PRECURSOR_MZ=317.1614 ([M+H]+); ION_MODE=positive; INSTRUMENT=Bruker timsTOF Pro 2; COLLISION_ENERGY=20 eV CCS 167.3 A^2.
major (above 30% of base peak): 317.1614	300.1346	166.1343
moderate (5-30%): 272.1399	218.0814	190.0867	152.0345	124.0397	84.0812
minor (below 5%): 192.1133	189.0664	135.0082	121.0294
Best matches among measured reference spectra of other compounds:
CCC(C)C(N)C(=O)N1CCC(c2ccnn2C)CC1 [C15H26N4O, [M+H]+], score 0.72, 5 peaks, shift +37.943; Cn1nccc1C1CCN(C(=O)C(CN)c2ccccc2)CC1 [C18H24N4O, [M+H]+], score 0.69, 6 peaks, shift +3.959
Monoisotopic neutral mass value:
316.1535
Which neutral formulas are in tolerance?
C13H21FN4O4 (-1.8 ppm), C16H20N4O3 (+1.8 ppm), C10H21N8O2P (+5.1 ppm), C14H17FN8 (-6.0 ppm), C11H26FN2O5P (-7.0 ppm); 36 CHNOPSFCl formulas within 10 ppm
Q: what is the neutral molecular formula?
C16H20N4O3
Precursor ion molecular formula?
C16H21N4O3+
Peak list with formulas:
300.1346 C16H18N3O3+, 166.1343 C9H16N3+, 84.0812 C5H10N+
What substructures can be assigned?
amide, piperidine, furan, pyrazole
Suggested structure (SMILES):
Cc1cnn(C2CCCN(C(=O)c3ccoc3CC(N)=O)C2)c1
